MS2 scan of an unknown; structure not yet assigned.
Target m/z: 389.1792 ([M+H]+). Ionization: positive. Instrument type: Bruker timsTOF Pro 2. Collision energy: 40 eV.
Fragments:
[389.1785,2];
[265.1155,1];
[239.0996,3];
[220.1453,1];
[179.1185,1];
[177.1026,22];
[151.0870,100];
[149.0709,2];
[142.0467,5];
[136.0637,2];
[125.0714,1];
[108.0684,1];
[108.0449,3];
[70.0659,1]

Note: [M+H]+ assumed; M = 389.1792 - 1.0073 = 388.1719 Da.
Elemental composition C20H22F2N4O2 (+2.2 ppm, RDBE 11), picked from 101 formulas within 10 ppm.
Identify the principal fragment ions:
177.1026 C10H13N2O+, loss of C10H10F2N2O
151.0870 C8H11N2O+, loss of C12H12F2N2O
142.0467 C7H6F2N+, loss of C13H17N3O2
108.0449 C6H6NO+, loss of C14H17F2N3O
Top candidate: 1-(2,6-difluorophenyl)-3-[4-(4-methoxypyridin-2-yl)piperazin-1-yl]pyrrolidin-2-one, C20H22F2N4O2, SMILES COc1ccnc(N2CCN(C3CCN(c4c(F)cccc4F)C3=O)CC2)c1
